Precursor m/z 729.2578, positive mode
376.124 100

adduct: [2M+Na]+
formula: C20H17F2N3O
instrument: Bruker timsTOF Pro 2
collision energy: 60 eV
ccs: 266.7
